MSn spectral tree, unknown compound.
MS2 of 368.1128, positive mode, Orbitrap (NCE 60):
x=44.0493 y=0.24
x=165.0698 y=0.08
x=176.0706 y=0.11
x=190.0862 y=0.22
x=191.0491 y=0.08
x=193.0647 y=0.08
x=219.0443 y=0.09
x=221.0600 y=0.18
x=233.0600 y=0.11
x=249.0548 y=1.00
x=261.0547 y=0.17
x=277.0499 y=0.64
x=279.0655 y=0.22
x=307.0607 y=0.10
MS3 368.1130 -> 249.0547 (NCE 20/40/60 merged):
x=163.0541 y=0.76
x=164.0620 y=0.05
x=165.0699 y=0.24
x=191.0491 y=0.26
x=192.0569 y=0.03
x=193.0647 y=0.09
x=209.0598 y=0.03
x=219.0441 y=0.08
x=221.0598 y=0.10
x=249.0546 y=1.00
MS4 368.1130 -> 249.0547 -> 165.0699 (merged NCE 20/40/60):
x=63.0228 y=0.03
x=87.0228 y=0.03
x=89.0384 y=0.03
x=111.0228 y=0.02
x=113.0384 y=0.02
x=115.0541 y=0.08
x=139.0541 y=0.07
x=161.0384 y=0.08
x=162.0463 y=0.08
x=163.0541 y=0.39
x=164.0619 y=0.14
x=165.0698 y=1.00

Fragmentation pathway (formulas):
C20H18NO6+ -(C4H9NO3)-> C16H9O3+
Question: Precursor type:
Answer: [M+H]+
Question: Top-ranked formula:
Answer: C20H17NO6
Question: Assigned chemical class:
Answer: Alkaloids and derivatives > Phthalide isoquinolines
Question: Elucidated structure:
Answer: CN1CCc2cc3c(cc2C1C1OC(=O)c2c1ccc1c2OCO1)OCO3
Question: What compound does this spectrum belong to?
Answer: bicuculline
Question: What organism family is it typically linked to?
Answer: Papaveraceae
